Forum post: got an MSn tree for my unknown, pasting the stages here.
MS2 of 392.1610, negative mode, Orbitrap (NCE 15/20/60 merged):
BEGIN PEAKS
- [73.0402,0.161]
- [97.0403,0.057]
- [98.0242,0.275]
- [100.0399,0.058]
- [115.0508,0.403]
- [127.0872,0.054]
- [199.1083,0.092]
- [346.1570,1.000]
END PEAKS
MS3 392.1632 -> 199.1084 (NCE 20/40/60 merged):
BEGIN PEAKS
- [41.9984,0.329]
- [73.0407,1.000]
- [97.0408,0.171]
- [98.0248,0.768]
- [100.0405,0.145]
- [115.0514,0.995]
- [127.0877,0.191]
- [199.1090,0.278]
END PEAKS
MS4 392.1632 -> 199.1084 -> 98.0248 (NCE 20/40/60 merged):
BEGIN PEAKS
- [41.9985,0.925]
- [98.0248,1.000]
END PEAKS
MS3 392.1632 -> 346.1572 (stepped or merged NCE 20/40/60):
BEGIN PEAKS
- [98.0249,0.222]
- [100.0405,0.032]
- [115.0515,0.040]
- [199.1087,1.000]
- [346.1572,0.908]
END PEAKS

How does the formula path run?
C19H23FN3O5- -(C10H8FNO2)-> C9H15N2O3- -(C5H11NO)-> C4H4NO2-
C19H23FN3O5- -(CH2O2)-> C18H21FN3O3-
The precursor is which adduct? [M+HCOO]-
What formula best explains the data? C18H22FN3O3
Best-matching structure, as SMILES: CC(=O)NC(Cc1c[nH]c2cc(F)ccc12)C(=O)N1CCC(CO)C1
